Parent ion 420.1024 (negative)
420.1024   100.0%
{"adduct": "[M-H]-", "candidate_formulas": "C22H19N3O4S (+0.1 ppm), C21H21ClFNO5 (+1.1 ppm), C15H25ClN5O3PS (-1.8 ppm), C24H20ClNO4 (+3.8 ppm), C13H20ClN7O7 (-3.8 ppm); 106 CHNOPSFCl formulas within 5 ppm", "formula": "C22H19N3O4S", "precursor_ion": "C22H18N3O4S-", "groups": "amide, aniline nitrogen, nitrile, sulfonamide, benzene ring", "smiles": "CCOc1ccccc1NC(=O)c1cccc(NS(=O)(=O)c2ccc(C#N)cc2)c1", "instrument": "Orbitrap ID-X", "collision_energy": "NCE 20%"}
